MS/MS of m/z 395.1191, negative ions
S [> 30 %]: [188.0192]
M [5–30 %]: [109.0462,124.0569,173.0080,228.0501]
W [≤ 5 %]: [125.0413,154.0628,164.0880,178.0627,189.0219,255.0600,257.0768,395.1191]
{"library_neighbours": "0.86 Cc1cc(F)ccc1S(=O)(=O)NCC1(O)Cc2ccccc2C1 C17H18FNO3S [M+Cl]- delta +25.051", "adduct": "[M-H]-", "formula": "C17H21FN4O4S", "precursor_ion": "C17H20FN4O4S-", "fragments": "228.0501 C10H11FNO2S-; 188.0192 C7H7FNO2S-; 178.0627 C8H8N3O2-; 173.0080 C7H6FO2S-; 109.0462 C7H6F-", "smiles": "Cc1ccc(F)cc1S(=O)(=O)NC1CCN(c2cc(=O)n(C)c(=O)n2C)C1", "instrument": "Bruker timsTOF Pro 2", "collision_energy": "40 eV", "ccs": "190.1"}
